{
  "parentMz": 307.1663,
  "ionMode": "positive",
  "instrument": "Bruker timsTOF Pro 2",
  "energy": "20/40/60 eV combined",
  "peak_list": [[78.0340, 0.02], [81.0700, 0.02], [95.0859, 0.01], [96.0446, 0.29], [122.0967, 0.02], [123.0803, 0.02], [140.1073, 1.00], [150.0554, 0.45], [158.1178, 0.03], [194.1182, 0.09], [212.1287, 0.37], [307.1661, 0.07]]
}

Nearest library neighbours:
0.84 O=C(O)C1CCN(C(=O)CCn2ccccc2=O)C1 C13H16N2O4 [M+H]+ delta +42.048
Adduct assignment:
[M+H]+
Assigned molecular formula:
C16H22N2O4
Q: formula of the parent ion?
C16H23N2O4+
double_bond_equivalents:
7
Which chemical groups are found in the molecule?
carboxylic acid, amide, pyridine, piperidine
Annotated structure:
O=C(O)CCC1CCCCN1C(=O)CCn1ccccc1=O
